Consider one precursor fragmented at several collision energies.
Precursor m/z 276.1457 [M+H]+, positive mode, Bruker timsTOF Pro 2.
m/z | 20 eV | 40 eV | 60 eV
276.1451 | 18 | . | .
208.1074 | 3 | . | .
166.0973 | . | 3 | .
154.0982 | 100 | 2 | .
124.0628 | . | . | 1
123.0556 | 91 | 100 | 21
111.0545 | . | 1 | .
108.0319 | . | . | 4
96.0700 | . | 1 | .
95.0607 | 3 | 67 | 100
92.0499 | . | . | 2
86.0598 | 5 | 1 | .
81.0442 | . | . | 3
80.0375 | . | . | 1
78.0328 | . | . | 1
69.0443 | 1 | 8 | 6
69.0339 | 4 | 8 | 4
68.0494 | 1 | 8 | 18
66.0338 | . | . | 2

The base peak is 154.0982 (C7H12N3O+) when the collision energy is low and 95.0607 (C5H7N2+) when it is high.
Question: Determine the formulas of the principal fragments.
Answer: 154.0982 C7H12N3O+; 123.0556 C6H7N2O+; 95.0607 C5H7N2+; 68.0494 C4H6N+
Question: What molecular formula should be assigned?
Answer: C13H17N5O2
Question: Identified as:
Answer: N-[(1S,2R,3R)-3-hydroxy-2-(1H-pyrazol-1-yl)cyclobutyl]-2-(1-methyl-1H-pyrazol-5-yl)acetamide
Question: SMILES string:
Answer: Cn1nccc1CC(=O)NC1CC(O)C1n1cccn1
